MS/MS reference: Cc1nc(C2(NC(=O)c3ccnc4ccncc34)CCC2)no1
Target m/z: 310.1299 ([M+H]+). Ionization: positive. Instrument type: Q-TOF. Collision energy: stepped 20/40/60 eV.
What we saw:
310.1303[100%]
130.0526[55%]
129.0449[48%]
157.0399[43%]
226.0978[19%]
103.0418[14%]
282.0986[13%]
102.0341[13%]
198.0665[7%]
174.0664[7%]
181.0763[6%]
137.0714[5%]
75.0232[3%]
170.0711[3%]
156.0557[2%]
